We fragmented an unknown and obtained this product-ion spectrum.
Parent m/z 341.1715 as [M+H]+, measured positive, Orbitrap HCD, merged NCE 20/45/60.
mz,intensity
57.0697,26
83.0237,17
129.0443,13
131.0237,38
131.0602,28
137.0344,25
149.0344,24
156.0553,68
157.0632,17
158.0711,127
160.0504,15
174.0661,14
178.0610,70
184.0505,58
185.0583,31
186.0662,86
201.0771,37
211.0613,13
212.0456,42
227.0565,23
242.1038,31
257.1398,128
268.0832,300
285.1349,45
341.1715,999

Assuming [M+H]+, what neutral mass results? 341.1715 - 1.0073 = 340.1642 Da.
26 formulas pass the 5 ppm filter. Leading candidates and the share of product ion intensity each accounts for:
C17H28N2OS2 -0.2 ppm, 51%
C12H21ClN10 +0.9 ppm, 90%
C17H20N6O2 -1.6 ppm, 100%
C9H22ClFN10O -2.5 ppm, 72%
m/z 83.0237 cannot arise from C12H21ClN10, but from C17H20N6O2 it is readily C3H3N2O+.
Most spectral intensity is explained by C17H20N6O2; it sits at -1.6 ppm with RDBE 11.
Interpretation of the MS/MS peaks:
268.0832 C13H10N5O2+, loss of C4H11N
257.1398 C14H17N4O+, loss of C3H4N2O
201.0771 C10H9N4O+, loss of C7H12N2O
186.0662 C10H8N3O+, loss of C7H13N3O
185.0583 C10H7N3O+, loss of C7H14N3O
184.0505 C10H6N3O+, loss of C7H15N3O
158.0711 C9H8N3+, loss of C8H13N3O2
156.0553 C9H6N3+, loss of C8H15N3O2
131.0237 C7H3N2O+, loss of C10H18N4O
Interpreted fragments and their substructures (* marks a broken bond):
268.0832 *C(=O)c1cnn(-c2cc(-c3nc(C)no3)ccn2)c1C
257.1398 *c1ccnc(-n2ncc(C(=O)NCCCC)c2C)c1
201.0771 *NC(=O)c1cnn(-c2cc(*)ccn2)c1C
186.0662 *C(=O)c1cnn(-c2cc(*)ccn2)c1C
What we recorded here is N-BUTYL-5-METHYL-1-[4-(3-METHYL-1,2,4-OXADIAZOL-5-YL)PYRIDIN-2-YL]-1H-PYRAZOLE-4-CARBOXAMIDE, with formula C17H20N6O2 and SMILES CCCCNC(=O)c1cnn(-c2cc(-c3nc(C)no3)ccn2)c1C.
